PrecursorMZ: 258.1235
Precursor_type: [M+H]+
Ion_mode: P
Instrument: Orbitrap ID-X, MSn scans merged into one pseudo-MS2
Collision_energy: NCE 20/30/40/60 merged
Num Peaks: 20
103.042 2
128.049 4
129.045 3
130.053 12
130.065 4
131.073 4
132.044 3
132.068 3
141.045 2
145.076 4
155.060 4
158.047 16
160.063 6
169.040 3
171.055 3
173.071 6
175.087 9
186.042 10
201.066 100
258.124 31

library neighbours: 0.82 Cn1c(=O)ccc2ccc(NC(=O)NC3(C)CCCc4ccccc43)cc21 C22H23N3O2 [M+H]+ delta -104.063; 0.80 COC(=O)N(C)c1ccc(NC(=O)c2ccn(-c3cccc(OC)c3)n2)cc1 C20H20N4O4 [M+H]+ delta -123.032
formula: C14H15N3O2
groups: urea, benzene ring, pyridine
smiles: c1(=O)ccc2ccc(NC(=O)NC3CC3)cc2n1C
